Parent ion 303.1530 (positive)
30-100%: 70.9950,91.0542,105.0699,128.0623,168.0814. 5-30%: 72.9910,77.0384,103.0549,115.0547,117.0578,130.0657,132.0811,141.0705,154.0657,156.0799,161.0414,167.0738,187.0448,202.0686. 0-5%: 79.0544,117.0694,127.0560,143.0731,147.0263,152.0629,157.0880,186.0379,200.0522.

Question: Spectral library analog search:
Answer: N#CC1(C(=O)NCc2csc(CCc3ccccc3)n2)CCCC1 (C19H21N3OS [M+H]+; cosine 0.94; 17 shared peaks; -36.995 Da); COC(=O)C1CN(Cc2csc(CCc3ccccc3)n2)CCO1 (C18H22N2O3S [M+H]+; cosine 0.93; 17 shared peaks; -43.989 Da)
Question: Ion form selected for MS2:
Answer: [M+H]+
Question: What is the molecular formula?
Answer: C17H22N2OS
Question: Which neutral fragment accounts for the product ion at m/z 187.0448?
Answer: C6H14NO
Question: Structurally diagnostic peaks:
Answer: 91.0542 = benzyl/tropylium, 77.0384 = phenyl
Question: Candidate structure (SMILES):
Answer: c1cccc(CCc2nc(CNC3CCOCC3)cs2)c1
Question: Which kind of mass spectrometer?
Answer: Bruker timsTOF Pro 2
Question: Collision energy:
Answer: 60 eV
Question: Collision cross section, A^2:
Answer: 167.5
